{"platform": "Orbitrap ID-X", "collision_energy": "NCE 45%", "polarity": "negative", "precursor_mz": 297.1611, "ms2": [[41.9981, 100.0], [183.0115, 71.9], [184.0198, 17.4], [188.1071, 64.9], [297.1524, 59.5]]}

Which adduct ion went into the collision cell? [M-H]-
What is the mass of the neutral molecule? 298.1681
Which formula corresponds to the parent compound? C18H22N2O2
Main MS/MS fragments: 41.9981 CNO-
Best-matching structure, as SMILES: Cc1noc(C)c1CNC(=O)CC1CCCc2ccccc21
